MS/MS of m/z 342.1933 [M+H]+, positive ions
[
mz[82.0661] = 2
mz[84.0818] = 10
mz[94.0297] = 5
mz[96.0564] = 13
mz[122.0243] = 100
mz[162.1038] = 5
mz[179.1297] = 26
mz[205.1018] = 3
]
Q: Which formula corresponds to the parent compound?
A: C18H23N5O2
Q: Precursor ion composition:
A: C18H24N5O2+
Q: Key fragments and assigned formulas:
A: 179.1297 C9H15N4+; 122.0243 C6H4NO2+; 96.0564 C4H6N3+
Q: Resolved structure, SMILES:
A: CC(C)Oc1ccc(C(=O)N2CCC(Nc3cccnn3)CC2)cn1
Q: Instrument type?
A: Bruker timsTOF Pro 2
Q: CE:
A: 40 eV
Q: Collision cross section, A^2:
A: 187.9
